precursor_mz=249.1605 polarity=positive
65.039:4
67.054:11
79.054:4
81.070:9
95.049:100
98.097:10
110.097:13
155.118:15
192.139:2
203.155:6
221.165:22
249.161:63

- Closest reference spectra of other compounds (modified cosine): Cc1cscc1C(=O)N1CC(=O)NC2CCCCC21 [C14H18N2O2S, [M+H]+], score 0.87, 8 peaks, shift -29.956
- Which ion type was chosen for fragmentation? [M+H]+
- Formulas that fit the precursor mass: C7H20N8S (+0.2 ppm), C14H20N2O2 (+3.0 ppm), C12H25O3P (-3.7 ppm), C9H21ClN6 (+6.5 ppm); 7 CHNOPSFCl formulas within 10 ppm
- What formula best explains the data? C14H20N2O2
- Molecular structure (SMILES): O=C1CN(C(=O)C2=CCCC2)C2CCCCC2N1
- Which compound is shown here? 4-(cyclopent-1-ene-1-carbonyl)-decahydroquinoxalin-2-one
- Instrument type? Bruker timsTOF Pro 2
- Collision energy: stepped 20/40/60 eV
- Collision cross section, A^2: 159.4
